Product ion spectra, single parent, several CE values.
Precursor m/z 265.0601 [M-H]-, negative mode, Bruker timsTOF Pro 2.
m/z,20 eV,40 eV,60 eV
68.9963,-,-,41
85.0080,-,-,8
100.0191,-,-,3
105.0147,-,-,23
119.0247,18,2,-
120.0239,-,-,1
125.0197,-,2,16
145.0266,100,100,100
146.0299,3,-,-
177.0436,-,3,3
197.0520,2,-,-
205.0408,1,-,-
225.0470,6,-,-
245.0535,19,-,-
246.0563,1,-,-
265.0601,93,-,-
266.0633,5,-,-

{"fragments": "245.0535 C13H7F2N2O-; 145.0266 C7H4F3-; 125.0197 C7H3F2-; 119.0247 C6H3N2O-; 105.0147 C7H2F-; 68.9963 CF3-", "formula": "C13H9F3N2O", "smiles": "O=C(Nc1cccnc1)c1ccccc1C(F)(F)F"}
